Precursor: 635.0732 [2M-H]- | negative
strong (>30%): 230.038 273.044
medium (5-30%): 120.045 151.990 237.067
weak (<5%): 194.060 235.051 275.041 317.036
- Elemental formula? C15H11ClN2O4
- Major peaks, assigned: 273.044 C14H10ClN2O2-, 237.067 C14H9N2O2-, 230.038 C13H9ClNO-, 151.990 C7H3ClNO-, 120.045 C7H6NO-
- Which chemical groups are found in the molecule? carboxylic acid; amide; benzene ring; aryl chloride
- Enter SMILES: NC(=O)c1cccc(C(=O)Nc2ccc(Cl)c(C(=O)O)c2)c1
- MS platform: Bruker timsTOF Pro 2
- Energy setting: 60 eV
- Collision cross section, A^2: 235.4
